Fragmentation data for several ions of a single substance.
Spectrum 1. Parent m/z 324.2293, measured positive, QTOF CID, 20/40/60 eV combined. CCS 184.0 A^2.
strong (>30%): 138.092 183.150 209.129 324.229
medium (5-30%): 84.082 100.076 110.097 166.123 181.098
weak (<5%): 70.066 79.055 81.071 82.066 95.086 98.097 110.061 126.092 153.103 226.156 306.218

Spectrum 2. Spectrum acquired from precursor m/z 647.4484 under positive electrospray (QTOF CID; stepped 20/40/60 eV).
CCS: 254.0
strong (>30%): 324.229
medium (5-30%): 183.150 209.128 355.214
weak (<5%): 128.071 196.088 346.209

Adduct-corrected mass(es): 323.2220 from 324.2293 as [M+H]+; 323.2206 from 647.4484 as [2M+H]+.
Q: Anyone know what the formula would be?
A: C17H29N3O3
Q: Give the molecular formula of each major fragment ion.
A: from the [M+H]+ precursor, 209.129 C11H17N2O2+; 183.150 C10H19N2O+; 138.092 C8H12NO+; 100.076 C5H10NO+; 84.082 C5H10N+
Q: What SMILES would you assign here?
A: O=C(NC1CCC(O)CC1)N1CCC(N2CCCCC2=O)CC1
